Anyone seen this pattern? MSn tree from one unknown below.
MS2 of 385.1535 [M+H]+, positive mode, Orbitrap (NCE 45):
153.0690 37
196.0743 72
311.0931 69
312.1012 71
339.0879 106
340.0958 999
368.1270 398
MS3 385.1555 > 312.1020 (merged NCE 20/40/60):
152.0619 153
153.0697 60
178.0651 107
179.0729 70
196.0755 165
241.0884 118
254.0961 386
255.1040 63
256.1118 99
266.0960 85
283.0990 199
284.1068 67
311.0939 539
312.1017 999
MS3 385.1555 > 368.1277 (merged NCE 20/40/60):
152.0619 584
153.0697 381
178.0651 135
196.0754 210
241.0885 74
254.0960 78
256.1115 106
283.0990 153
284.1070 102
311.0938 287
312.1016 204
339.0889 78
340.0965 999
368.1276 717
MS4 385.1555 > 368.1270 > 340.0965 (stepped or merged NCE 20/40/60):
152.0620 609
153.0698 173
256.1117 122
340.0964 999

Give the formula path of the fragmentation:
C24H21N2O3+ -(C3H7NO)-> C21H14NO2+
C24H21N2O3+ -(H3N)-> C24H18NO3+ -(C2H4)-> C22H14NO3+
{"formula": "C24H20N2O3", "smiles": "CCOc1cccc2cc(C(N)=O)c(=Nc3ccc(-c4ccccc4)cc3)oc12"}
